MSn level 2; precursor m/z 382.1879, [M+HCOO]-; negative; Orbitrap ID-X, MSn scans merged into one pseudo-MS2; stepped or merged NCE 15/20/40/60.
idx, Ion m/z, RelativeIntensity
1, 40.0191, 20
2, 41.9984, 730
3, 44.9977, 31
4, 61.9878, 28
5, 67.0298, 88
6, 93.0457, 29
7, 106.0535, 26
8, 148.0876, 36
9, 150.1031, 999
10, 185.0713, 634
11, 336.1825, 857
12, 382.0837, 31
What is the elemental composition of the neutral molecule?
C19H23N5O
Deduced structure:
O=C(NCCc1c[nH]c2ccccc12)N1CCCCC1c1ncc[nH]1
